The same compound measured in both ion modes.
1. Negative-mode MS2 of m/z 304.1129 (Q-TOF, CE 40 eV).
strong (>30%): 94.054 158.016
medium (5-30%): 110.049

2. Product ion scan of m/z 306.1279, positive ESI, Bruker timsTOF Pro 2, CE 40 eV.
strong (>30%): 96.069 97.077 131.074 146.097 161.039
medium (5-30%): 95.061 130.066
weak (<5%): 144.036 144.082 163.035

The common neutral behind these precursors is 305.1202 from 304.1129 as [M-H]-; 305.1206 from 306.1279 as [M+H]+.
Q: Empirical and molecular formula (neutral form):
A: C15H19N3O2S
Q: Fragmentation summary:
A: from the [M-H]- precursor, 158.016 C5H6N2O2S-; 94.054 C5H6N2-
Q: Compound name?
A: 1-[(3,5-dimethyl-1H-pyrazol-4-yl)sulfonyl]-6-methyl-1,2,3,4-tetrahydroquinoline
Q: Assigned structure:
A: Cc1ccc2c(c1)CCCN2S(=O)(=O)c1c(C)n[nH]c1C
